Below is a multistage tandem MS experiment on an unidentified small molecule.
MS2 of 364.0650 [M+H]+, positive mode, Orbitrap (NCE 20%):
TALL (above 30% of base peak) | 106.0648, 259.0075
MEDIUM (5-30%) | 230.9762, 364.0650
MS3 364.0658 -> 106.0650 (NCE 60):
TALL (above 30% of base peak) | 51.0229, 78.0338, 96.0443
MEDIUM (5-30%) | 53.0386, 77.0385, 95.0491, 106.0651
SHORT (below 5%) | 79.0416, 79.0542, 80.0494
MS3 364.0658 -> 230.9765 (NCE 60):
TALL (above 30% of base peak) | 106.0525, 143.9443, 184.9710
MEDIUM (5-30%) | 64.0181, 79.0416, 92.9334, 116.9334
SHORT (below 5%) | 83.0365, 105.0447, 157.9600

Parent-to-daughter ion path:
C16H19BrN3O2+ -(C9H11BrN2O2)-> C7H8N+
C16H19BrN3O2+ -(C9H11N)-> C7H8BrN2O2+
1. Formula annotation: C16H18BrN3O2
2. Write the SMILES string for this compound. CCOC(=O)c1nc(N(C)CCc2ccccn2)ccc1Br
